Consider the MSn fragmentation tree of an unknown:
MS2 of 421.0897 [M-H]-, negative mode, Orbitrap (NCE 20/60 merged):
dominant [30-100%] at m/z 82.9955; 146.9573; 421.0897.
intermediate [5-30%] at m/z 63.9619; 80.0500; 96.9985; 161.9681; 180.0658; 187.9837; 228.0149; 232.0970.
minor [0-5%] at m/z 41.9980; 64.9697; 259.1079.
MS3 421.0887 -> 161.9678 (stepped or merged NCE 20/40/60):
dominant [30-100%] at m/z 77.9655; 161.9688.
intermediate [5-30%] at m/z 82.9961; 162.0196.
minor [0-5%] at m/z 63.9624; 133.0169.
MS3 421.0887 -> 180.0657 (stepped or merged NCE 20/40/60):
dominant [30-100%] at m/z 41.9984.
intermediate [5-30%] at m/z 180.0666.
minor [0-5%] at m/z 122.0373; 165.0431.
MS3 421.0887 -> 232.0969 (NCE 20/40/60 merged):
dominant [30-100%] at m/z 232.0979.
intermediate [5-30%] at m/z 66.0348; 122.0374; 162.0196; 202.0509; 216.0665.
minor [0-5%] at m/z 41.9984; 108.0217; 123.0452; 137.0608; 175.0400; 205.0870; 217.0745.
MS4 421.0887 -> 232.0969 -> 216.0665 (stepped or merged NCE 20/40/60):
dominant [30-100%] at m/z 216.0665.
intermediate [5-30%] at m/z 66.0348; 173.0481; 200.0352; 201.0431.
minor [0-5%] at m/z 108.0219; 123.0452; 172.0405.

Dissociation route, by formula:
C19H21N2O5S2- -(C15H17NO3)-> C4H4NO2S2-
C19H21N2O5S2- -(C10H11NO2S2)-> C9H10NO3-
C19H21N2O5S2- -(C6H7NO2S2)-> C13H14NO3- -(CH4)-> C12H10NO3-
Which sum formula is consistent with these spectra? C19H22N2O5S2
Structure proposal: COc1cc(OC)cc(C(=O)N2CC3CC2CC3NS(=O)(=O)c2cccs2)c1
